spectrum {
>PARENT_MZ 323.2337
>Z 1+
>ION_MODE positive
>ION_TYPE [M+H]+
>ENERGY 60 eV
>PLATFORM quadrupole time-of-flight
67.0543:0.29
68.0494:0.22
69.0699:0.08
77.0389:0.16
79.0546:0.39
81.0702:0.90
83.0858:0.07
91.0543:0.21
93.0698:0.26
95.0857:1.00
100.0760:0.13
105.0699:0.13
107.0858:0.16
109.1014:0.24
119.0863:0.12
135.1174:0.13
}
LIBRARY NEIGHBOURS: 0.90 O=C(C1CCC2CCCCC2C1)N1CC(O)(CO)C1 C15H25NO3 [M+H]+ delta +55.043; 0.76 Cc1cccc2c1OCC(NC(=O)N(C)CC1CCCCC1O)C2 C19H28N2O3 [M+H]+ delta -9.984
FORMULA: C18H30N2O3
SMILES: COC1CC(C(N)=O)N(C(=O)C=C2CCC(C(C)(C)C)CC2)C1
